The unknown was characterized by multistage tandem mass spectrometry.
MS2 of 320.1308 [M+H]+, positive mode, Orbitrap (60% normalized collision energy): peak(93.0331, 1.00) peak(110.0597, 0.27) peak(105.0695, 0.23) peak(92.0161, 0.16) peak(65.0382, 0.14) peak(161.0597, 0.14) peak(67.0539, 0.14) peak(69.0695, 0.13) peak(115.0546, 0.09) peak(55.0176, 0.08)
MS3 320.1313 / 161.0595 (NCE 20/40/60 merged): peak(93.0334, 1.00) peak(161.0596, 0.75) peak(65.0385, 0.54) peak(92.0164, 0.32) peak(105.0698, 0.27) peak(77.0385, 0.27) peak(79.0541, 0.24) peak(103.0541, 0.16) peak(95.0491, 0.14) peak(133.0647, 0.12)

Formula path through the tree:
C17H22NO3S+, minus C7H13NOS gives C10H9O2+
{"formula": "C17H21NO3S", "smiles": "O=C(CSC1CCCC1)NCC(c1ccco1)c1ccco1"}
